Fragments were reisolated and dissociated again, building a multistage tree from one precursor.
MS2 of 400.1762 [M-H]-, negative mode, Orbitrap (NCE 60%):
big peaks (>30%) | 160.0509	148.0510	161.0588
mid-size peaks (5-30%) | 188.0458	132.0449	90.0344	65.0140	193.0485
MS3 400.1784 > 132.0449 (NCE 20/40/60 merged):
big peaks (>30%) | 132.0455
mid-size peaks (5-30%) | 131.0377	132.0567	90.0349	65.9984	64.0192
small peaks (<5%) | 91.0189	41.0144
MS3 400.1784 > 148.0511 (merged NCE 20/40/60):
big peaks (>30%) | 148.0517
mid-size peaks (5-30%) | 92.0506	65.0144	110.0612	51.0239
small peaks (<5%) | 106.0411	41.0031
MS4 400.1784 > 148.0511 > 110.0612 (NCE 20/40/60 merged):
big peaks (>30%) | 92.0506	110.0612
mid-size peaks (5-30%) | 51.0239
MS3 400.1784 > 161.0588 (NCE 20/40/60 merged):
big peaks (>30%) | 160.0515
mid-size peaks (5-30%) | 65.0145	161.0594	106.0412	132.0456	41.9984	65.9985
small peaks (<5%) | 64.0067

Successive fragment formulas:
C23H22N5O2- -(C15H16N4O)-> C8H6NO-
C23H22N5O2- -(C16H16N2O)-> C7H6N3O-
C23H22N5O2- -(C15H15N2O)-> C8H7N3O-
{"formula": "C23H23N5O2", "smiles": "Cc1nc2cc[nH]n2c(=O)c1CC(=O)N(Cc1ccccc1)C(C)c1ccccn1"}
